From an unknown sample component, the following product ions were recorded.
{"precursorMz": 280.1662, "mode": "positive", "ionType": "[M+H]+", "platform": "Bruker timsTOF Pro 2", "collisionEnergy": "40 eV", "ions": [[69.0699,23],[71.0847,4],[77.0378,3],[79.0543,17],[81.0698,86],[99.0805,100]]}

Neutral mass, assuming [M+H]+: 280.1662 - 1.0073 = 279.1589 Da.
Searched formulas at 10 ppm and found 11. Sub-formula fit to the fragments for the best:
C14H21N3O3 +2.3 ppm, 100%
C12H23F2N3S +3.0 ppm, 99%
C8H22N7O2P +6.0 ppm, 99%
C12H18FN7 -6.6 ppm, 100%
While C14H21N3O3 and C12H18FN7 explain an equal share of the peaks, the assignment goes to C14H21N3O3 (+2.3 ppm, RDBE 6).
Fragment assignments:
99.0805 C6H11O+, loss of C8H11N3O2
81.0698 C6H9+, loss of C8H13N3O3
79.0543 C6H7+, loss of C8H15N3O3
77.0378 C6H5+, loss of C8H17N3O3
71.0847 C5H11+, loss of C9H11N3O3
69.0699 C5H9+, loss of C9H13N3O3
The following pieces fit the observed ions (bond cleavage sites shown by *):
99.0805 *C1(C)CCOCC1
Structure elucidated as CN(Cc1noc(C2CC2)n1)C(=O)C1(C)CCOCC1; its formula is C14H21N3O3.
